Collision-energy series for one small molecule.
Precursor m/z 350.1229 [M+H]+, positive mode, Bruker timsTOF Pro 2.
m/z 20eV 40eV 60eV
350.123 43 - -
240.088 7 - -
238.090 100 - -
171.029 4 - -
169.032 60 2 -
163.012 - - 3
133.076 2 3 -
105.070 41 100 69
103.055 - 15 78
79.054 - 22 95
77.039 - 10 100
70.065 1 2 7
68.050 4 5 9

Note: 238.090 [C12H16NO2S+] is the top peak at low CE, replaced by 77.039 [C6H5+] once the energy is high.
{"fragments": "238.090 C12H16NO2S+, 169.032 C8H9O2S+, 105.070 C8H9+, 103.055 C8H7+, 79.054 C6H7+, 77.039 C6H5+", "formula": "C18H20FNO3S", "smiles": "CCc1cccc(S(=O)(=O)N2CCC(Oc3ccccc3F)C2)c1"}
